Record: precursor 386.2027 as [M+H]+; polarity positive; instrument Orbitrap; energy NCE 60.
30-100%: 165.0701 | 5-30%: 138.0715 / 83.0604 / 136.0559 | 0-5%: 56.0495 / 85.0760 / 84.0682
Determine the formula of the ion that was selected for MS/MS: C25H25FN3+. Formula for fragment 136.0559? C8H7FN+. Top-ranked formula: C25H24FN3. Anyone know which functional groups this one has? tertiary amine; benzene ring; piperazine; aryl fluoride. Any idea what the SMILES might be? c1cc(C(C)=NN2CCN(C3c4ccccc4-c4ccccc43)CC2)ccc1F.
